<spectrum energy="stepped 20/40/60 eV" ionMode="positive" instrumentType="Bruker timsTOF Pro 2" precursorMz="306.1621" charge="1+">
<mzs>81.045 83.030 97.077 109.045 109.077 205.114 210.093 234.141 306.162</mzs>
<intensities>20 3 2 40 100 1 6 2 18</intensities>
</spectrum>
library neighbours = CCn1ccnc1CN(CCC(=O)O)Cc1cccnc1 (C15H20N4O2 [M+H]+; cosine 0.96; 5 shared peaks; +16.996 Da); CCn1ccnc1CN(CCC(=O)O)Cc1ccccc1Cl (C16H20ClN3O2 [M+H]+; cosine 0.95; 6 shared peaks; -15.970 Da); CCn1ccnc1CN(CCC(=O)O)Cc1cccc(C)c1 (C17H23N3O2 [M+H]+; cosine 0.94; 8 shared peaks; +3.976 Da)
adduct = [M+H]+
formula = C16H20FN3O2
diagnostic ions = 109.045 = fluorobenzyl
name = 3-{[(1-ethyl-1H-imidazol-2-yl)methyl][(4-fluorophenyl)methyl]amino}propanoic acid
smiles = CCn1ccnc1CN(CCC(=O)O)Cc1ccc(F)cc1
